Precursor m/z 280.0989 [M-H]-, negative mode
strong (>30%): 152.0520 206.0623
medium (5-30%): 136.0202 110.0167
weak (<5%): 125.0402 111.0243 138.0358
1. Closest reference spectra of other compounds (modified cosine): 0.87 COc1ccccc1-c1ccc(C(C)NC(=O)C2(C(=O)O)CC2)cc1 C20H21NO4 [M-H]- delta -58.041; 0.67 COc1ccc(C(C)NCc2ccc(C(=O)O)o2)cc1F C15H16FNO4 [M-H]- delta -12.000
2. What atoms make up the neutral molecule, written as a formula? C14H16FNO4
3. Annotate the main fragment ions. 206.0623 C11H9FNO2-, 152.0520 C8H7FNO-
4. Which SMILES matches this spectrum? c1c(C(C)NC(=O)C2(C(=O)O)CC2)ccc(OC)c1F
5. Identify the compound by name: 1-{[1-(3-fluoro-4-methoxyphenyl)ethyl]carbamoyl}cyclopropane-1-carboxylic acid
6. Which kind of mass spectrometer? Bruker timsTOF Pro 2
7. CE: 40 eV
8. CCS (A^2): 180.6
